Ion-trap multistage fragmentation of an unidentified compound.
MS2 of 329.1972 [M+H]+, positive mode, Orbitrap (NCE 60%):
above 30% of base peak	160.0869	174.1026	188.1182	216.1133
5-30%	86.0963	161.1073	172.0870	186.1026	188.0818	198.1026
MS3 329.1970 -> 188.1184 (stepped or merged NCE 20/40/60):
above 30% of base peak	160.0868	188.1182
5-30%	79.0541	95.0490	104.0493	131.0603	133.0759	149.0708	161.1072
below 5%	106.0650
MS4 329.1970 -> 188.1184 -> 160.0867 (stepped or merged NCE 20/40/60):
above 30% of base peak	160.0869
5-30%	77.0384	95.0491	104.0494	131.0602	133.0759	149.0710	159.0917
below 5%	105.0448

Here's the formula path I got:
C18H25N4O2+ -(C7H11NO2)-> C11H14N3+ -(C2H4)-> C9H10N3+
{"formula": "C18H24N4O2", "name": "4,6-dimethyl-2-[2-(piperidine-1-carbonyl)morpholin-4-yl]pyridine-3-carbonitrile", "smiles": "Cc1cc(C)c(C#N)c(N2CCOC(C(=O)N3CCCCC3)C2)n1"}
